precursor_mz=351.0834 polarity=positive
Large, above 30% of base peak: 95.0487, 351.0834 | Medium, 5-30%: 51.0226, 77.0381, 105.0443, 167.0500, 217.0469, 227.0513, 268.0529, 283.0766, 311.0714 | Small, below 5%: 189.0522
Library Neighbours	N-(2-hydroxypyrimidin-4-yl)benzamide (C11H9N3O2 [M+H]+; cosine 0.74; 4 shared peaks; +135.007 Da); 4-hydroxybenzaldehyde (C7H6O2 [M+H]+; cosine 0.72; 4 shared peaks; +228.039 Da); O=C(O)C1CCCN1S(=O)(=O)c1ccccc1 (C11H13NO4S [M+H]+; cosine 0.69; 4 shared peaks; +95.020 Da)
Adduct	[M+H]+
Candidate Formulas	C15H18Cl2F2N2O (-0.9 ppm), C18H13F3O4 (-1.3 ppm), C21H12F2O3 (+1.9 ppm), C11H10F4N6O3 (+3.1 ppm), C15H23ClO3S2 (-4.5 ppm); 65 CHNOPSFCl formulas within 5 ppm
Formula	C18H13F3O4
Smiles	COc1cc(C)c2c(=O)c(Oc3ccccc3)c(C(F)(F)F)oc2c1
Name	7-methoxy-5-methyl-3-phenoxy-2-(trifluoromethyl)-4H-chromen-4-one
Instrument	Orbitrap ID-X
Collision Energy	NCE 20/45/60 merged
